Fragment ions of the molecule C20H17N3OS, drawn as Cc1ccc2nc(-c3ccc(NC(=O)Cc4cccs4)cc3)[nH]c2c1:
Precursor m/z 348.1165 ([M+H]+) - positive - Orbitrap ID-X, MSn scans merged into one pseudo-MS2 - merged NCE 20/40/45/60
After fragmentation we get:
Mz = [348.116,250.097,225.102,224.118,223.110,196.099,106.065,79.054];
h = [44.2,100.0,16.9,16.0,21.9,16.1,33.5,31.0];
